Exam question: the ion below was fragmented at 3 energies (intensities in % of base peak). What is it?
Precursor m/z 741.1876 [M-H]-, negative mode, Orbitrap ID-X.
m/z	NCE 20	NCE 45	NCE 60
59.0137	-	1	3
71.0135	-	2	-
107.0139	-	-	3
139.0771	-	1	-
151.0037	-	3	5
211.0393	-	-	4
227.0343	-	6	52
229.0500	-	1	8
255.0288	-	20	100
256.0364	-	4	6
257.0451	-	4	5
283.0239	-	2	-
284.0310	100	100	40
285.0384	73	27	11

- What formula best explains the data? C32H38O20
- Candidate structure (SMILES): O=c1c(OC2OC(CO)C(O)C(OC3OC(CO)C(O)C(O)C3OC3OCC(O)C(O)C3O)C2O)c(-c2ccc(O)cc2)oc2cc(O)cc(O)c12
